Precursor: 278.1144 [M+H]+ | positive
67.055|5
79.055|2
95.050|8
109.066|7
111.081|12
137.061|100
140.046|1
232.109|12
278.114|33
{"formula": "C13H15N3O4", "fragments": "232.109 C12H14N3O2+; 137.061 C8H9O2+; 111.081 C7H11O+; 109.066 C7H9O+; 95.050 C6H7O+; 67.055 C5H7+", "rdbe": "8", "smiles": "Cc1oc(C)c(C(=O)Nc2cnn(CC(=O)O)c2)c1C", "instrument": "Bruker timsTOF Pro 2", "collision_energy": "stepped 20/40/60 eV", "ccs": "165.1"}
